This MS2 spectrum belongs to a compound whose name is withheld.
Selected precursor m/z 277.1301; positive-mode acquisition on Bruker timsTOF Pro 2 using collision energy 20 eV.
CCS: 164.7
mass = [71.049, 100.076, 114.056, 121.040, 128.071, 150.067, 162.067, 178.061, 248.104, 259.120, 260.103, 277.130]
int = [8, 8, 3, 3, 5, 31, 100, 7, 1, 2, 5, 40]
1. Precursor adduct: [M+H]+
2. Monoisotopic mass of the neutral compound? 276.1222
3. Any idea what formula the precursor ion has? C13H17N4O3+
4. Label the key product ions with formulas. 178.061 C8H8N3O2+; 162.067 C8H8N3O+; 150.067 C7H8N3O+; 100.076 C5H10NO+; 71.049 C4H7O+
5. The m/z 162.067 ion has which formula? C8H8N3O+
6. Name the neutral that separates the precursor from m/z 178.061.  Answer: C5H9NO
7. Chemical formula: C13H16N4O3
8. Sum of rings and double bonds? 8
9. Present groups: methoxy; primary amine; pyridine
10. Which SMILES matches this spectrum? COc1cnccc1-c1noc(C2OCCC2CN)n1
11. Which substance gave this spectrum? 1-[(2S,3S)-2-[3-(3-methoxypyridin-4-yl)-1,2,4-oxadiazol-5-yl]oxolan-3-yl]methanamine
